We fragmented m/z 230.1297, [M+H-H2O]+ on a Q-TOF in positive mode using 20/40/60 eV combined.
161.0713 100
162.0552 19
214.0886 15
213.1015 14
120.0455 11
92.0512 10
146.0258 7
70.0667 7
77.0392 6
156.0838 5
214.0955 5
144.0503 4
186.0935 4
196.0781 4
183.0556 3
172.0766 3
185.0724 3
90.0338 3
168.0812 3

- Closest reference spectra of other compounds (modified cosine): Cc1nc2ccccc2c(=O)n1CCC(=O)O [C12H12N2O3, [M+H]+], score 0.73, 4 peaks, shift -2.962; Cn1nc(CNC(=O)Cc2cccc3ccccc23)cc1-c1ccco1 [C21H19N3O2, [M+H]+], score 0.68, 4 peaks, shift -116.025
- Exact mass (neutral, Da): 247.1321
- Formula: C13H17N3O2
- What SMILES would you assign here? C1CC(N)(CC(=O)Nc2ccccc2C(N)=O)C1
